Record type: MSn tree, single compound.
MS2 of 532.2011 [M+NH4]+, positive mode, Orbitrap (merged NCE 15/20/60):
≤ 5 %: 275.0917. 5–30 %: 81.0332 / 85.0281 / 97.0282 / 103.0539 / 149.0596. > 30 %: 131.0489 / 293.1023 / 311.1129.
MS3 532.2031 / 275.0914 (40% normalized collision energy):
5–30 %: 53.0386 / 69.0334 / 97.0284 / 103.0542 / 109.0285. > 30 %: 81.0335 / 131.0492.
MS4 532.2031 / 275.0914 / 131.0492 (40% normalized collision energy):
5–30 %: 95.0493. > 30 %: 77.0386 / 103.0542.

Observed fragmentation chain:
C23H34NO13+, minus C8H19NO8 gives C15H15O5+, minus C6H8O4 gives C9H7O+
{"formula": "C23H30O13", "class": "Phenylpropanoids and polyketides > Cinnamic acids and derivatives > Cinnamic acid esters", "smiles": "CC(=O)OC1C(CO)OC(CO)(OC2OC(COC(=O)C=Cc3ccccc3)C(O)C(O)C2O)C1O"}
